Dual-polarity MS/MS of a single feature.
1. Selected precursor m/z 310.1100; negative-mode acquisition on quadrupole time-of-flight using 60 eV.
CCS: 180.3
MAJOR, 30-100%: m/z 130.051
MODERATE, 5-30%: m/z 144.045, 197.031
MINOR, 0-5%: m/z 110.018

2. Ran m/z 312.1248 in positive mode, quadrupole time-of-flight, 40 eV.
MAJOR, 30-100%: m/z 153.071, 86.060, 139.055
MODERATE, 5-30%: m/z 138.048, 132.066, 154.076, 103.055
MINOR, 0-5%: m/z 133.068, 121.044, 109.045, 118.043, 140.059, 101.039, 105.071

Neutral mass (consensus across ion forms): 311.1173 from 310.1100 as [M-H]-, 311.1175 from 312.1248 as [M+H]+
1. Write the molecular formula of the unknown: C15H18FNO5
2. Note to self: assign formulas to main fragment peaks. from the [M-H]- precursor, 144.045 C9H6NO-, 130.051 C5H8NO3-, 110.018 C6H3FO-
3. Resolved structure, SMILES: OC(=O)C1CN(C(=O)CCc2cccc(OC)c2F)CCO1
